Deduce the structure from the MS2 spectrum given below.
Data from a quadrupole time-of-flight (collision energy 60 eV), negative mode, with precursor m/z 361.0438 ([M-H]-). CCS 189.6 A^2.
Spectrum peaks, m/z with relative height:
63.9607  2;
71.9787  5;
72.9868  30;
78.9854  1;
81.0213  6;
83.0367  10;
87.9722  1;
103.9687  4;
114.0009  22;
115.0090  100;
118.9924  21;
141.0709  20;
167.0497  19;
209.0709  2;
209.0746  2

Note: [M-H]- assumed; M = 361.0438 + 1.0073 = 362.0511 Da.
A 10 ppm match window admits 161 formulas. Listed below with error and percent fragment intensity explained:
C9H13F3N4O6S +0.8 ppm, 100%
C15H14N4O3S2 +1.0 ppm, 100%
C12H15FN4O4S2 -2.2 ppm, 100%
Coverage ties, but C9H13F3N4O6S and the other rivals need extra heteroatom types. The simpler C15H14N4O3S2 is right (+1.0 ppm; RDBE 11).
Proposed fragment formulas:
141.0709 C11H9-, loss of C4H4N4O3S2
115.0090 C2H3N4S-, loss of C13H10O3S
Possible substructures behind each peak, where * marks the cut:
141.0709 *Cc1ccc2ccccc2c1
115.0090 *Nc1nnc(N*)s1
Correct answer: CS(=O)(=O)Nc1nnc(NC(=O)Cc2ccc3ccccc3c2)s1 with formula C15H14N4O3S2
